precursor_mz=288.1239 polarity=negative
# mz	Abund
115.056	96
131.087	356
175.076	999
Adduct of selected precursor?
[M-H]-
What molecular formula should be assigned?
C16H19NO4
Formula, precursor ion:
C16H18NO4-
Groups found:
carboxylic acid, amide, benzene ring, morpholine
Translate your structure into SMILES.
Cc1ccccc1C1CC1C(=O)N1CCOCC1C(=O)O
Instrument:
Bruker timsTOF Pro 2
Collision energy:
40 eV
CCS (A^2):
180.9
